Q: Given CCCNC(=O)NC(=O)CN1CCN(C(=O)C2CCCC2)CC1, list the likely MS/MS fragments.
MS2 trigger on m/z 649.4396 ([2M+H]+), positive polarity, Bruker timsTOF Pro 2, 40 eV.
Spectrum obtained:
HIGH (> 30 %) | 266.149
MID (5–30 %) | 267.146,229.167,170.092,99.093
LOW (≤ 5 %) | 240.170
